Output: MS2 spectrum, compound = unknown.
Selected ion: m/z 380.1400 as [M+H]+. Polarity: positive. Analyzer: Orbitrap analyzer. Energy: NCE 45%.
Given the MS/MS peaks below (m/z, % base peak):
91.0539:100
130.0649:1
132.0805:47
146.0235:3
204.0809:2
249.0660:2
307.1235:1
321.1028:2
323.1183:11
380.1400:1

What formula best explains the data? C24H17N3O2. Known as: Benzomalvin B. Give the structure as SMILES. CN1C(=O)c2ccccc2-n2c(nc3ccccc3c2=O)C1=Cc1ccccc1. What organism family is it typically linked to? Trichocomaceae.
